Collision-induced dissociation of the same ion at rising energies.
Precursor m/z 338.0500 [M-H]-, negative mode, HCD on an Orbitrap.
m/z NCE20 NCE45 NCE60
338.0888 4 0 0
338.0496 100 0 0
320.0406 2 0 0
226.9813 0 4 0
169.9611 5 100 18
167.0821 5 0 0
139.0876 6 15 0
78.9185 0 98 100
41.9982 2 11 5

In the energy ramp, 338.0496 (C14H17BrN3O2-) starts as the base peak and 78.9185 (Br-) ends as it.
{"formula": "C14H18BrN3O2", "smiles": "C1CN(CC(=O)Nc2ccc(Br)cc2)CCC1C(N)=O"}
